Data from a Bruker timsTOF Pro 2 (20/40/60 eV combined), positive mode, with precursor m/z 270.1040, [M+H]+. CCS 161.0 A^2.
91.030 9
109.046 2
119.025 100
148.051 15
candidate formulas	C15H12FN3O (+1.1 ppm), C17H16ClN (-1.5 ppm), C14H17ClFNO (-5.7 ppm), C10H15N5O2S (+7.7 ppm); 22 CHNOPSFCl formulas within 10 ppm
formula	C15H12FN3O
fragments	148.051 C7H6N3O+; 119.025 C6H3N2O+
smiles	N#Cc1cc(C(=O)N2CCC2c2ccccc2F)c[nH]1
name	4-[2-(2-fluorophenyl)azetidine-1-carbonyl]-1H-pyrrole-2-carbonitrile
